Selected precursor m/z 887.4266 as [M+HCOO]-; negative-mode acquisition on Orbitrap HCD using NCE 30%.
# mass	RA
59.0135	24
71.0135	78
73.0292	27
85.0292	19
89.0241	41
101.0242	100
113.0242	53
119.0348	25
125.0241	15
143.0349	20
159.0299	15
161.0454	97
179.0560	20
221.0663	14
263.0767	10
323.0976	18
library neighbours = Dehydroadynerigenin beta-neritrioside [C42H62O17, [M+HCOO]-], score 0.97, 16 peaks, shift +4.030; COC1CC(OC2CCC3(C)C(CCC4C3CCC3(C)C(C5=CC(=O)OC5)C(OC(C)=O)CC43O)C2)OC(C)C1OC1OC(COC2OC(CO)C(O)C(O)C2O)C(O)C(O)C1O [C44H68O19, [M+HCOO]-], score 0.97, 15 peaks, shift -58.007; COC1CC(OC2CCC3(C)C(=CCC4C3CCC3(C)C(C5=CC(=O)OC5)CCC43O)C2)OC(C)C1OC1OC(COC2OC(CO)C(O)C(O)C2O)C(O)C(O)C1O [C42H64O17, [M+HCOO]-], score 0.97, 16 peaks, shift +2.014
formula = C42H66O17
fragments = 161.0454 C6H9O5-; 113.0242 C5H5O3-; 101.0242 C4H5O3-; 89.0241 C3H5O3-; 71.0135 C3H3O2-
diagnostic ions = 113.0242 = hexuronic-acid or hexose ring fragment, 59.0135 = acetate or sugar cross-ring ion
class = Lipids and lipid-like molecules > Steroids and steroid derivatives > Steroid lactones
np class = Terpenoids / Steroids / Cardenolides
name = Echujin
smiles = O(C1OC(COC2OC(CO)C(O)C(O)C2O)C(O)C(O)C1O)C1C(C)OC(OC2CCC3(C)C(CCC4C3CCC3(C)C(C5=CC(=O)OC5)CCC43O)C2)CC1OC
main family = Apocynaceae
